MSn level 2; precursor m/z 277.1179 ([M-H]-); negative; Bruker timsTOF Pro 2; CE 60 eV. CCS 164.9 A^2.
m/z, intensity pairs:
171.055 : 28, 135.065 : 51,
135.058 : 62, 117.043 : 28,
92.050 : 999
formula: C14H18N2O4
smiles: Cc1ccncc1C(=O)NC1(CC(=O)O)CCOCC1
